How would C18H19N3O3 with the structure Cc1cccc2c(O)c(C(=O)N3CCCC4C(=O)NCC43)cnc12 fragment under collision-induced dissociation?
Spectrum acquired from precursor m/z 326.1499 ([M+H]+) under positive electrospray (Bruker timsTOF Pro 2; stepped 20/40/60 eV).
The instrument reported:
77.039 3 C6H5+
103.055 7
124.076 2 C7H10NO+
130.066 22 C9H8N+
141.103 22 C7H13N2O+
142.065 5 C10H8N+
158.061 13 C10H8NO+
186.056 100 C11H8NO2+
326.151 15 C18H20N3O3+
CCS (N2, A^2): 178.2
